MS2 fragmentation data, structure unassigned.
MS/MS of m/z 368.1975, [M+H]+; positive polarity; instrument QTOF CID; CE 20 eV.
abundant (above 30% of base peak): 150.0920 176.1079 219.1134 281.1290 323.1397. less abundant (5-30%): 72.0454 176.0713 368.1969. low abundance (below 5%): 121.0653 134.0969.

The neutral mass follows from [M+H]+ as 368.1975 - 1.0073 = 367.1902 Da.
With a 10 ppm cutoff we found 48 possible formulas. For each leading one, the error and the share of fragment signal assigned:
C14H25N9OS -0.1 ppm, 100%
C21H25N3O3 +1.7 ppm, 100%
C19H30NO4P -2.8 ppm, 100%
C16H26ClN7O +4.1 ppm, 100%
C15H26N7O2P +4.5 ppm, 100%
Tie-break: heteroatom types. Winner C21H25N3O3 (+1.7 ppm, RDBE 11); runner-up C14H25N9OS needs more element kinds.
Here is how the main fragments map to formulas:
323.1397 C19H19N2O3+, loss of dimethylamine or ethylamine (C2H7N)
281.1290 C17H17N2O2+, loss of C4H9NO
219.1134 C12H15N2O2+, loss of C9H11NO
176.1079 C11H14NO+, loss of C10H12N2O2
176.0713 C10H10NO2+, loss of C11H16N2O
150.0920 C9H12NO+, loss of C12H14N2O2
72.0454 C3H6NO+, loss of C18H20N2O2
Fragment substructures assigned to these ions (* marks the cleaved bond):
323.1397 *C(=O)CC(NC(=O)N1CCc2ccc(O)cc2C1)c1ccccc1
281.1290 *C(NC(=O)N1CCc2ccc(O)cc2C1)c1ccccc1
219.1134 *C(=O)NC(CC(=O)N(C)C)c1ccccc1
176.1079 *C(CC(=O)N(C)C)c1ccccc1
The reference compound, CN(C)C(=O)CC(NC(=O)N1CCc2ccc(O)cc2C1)c1ccccc1, has the formula C21H25N3O3.
